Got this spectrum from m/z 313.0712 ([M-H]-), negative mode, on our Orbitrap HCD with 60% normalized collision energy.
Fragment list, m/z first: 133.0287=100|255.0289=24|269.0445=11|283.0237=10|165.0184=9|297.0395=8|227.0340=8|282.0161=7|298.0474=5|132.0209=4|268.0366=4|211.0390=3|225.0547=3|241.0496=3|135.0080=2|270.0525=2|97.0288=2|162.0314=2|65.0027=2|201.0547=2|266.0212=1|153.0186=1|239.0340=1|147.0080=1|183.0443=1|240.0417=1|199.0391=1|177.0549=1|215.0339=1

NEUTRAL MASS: 314.0790
PRECURSOR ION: C17H13O6-
FRAGMENTS: 283.0237 C15H7O6-; 269.0445 C15H9O5-; 255.0289 C14H7O5-
FORMULA: C17H14O6
CLASS: Phenylpropanoids and polyketides / Flavonoids
GROUPS: phenol; methoxy; benzene ring
SMILES: COc1cc(OC)c2c(=O)cc(-c3ccc(O)c(O)c3)oc2c1
